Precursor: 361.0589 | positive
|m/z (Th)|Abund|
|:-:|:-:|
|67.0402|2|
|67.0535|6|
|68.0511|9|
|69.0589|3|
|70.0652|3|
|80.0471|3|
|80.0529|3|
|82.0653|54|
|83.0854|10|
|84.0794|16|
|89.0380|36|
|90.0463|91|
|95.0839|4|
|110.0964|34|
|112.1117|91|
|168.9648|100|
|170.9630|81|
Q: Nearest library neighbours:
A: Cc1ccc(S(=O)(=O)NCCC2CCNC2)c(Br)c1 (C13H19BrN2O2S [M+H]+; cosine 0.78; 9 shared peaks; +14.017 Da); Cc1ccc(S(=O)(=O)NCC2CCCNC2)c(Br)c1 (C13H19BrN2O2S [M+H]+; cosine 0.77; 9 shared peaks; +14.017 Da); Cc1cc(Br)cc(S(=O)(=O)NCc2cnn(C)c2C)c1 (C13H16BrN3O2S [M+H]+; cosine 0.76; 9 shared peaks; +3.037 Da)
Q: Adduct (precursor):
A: [M+H]+
Q: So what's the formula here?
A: C14H21BrN2O2S
Q: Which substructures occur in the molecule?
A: secondary amine, sulfonamide, benzene ring, piperidine, aryl bromide
Q: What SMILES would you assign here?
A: Cc1c(Br)cccc1S(=O)(=O)NCCC1CCCNC1
Q: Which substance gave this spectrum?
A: 3-bromo-2-methyl-N-[2-(piperidin-3-yl)ethyl]benzene-1-sulfonamide
Q: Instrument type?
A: Bruker timsTOF Pro 2
Q: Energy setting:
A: 60 eV
Q: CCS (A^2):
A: 174.4
